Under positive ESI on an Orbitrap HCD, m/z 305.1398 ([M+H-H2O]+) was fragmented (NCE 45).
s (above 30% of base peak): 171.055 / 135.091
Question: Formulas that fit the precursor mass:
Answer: C18H18N4O2 (+0.3 ppm), C10H20ClFN8O (-0.5 ppm), C12H24Cl2N6 (-2.7 ppm), C13H19ClN8 (+3.0 ppm); 20 CHNOPSFCl formulas within 5 ppm
Question: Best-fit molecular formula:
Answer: C18H18N4O2
Question: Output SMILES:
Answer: O=C(Cn1cc(-c2ccccc2)ncc1=O)NCCn1cccc1
